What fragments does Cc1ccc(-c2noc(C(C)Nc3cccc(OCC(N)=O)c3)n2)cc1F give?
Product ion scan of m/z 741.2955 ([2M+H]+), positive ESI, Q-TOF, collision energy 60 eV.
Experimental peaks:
# Tall
126.1133 / 136.0766 / 193.0972
# Medium
73.0468
